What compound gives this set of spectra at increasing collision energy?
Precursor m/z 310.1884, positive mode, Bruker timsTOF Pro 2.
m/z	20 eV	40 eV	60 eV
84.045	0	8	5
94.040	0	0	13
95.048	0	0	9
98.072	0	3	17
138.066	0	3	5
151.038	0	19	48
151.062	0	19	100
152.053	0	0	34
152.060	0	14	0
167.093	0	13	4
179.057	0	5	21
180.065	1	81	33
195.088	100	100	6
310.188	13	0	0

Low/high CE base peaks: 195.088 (C8H11N4O2+) / 151.062 (C6H7N4O+).
ADDUCT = [M+H]+
FORMULA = C14H23N5O3
NAME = N-[4-(dimethylamino)-6-methoxypyrimidin-5-yl]-2,6-dimethylmorpholine-4-carboxamide
SMILES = COc1ncnc(N(C)C)c1NC(=O)N1CC(C)OC(C)C1
